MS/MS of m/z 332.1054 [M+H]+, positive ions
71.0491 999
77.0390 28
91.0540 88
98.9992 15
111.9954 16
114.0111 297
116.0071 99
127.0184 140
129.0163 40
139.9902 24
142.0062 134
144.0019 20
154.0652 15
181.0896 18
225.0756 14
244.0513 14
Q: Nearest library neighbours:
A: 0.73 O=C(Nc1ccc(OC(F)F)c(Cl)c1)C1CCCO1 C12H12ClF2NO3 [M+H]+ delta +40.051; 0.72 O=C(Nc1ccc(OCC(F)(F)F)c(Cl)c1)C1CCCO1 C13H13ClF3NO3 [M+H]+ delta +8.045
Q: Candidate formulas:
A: C18H18ClNO3 (+1.8 ppm), C9H17N9OS2 (-4.9 ppm), C13H18ClF4NO2 (+5.8 ppm), C12H23Cl2NO5 (+8.4 ppm), C11H23ClNO6P (+9.0 ppm); 69 CHNOPSFCl formulas within 10 ppm
Q: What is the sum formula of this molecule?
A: C18H18ClNO3
Q: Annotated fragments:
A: 142.0062 C6H5ClNO+, 114.0111 C5H5ClN+, 91.0540 C7H7+, 71.0491 C4H7O+
Q: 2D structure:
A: Cc1cccc(Oc2ccc(Cl)cc2NC(=O)C2CCCO2)c1
Q: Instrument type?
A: Bruker timsTOF Pro 2
Q: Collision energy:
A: 60 eV
Q: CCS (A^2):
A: 178.9
